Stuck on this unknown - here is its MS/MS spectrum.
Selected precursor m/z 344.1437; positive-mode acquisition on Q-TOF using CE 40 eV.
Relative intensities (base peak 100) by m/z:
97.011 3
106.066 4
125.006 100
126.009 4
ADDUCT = [M+H]+
NEUTRAL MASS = 343.1354
PRECURSOR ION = C18H22N3O2S+
FORMULA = C18H21N3O2S
RDBE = 10
GROUPS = amide, pyridine, piperazine, thiophene
SMILES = CCc1ccnc(C(=O)N2CCN(C(=O)c3ccc(C)s3)CC2)c1
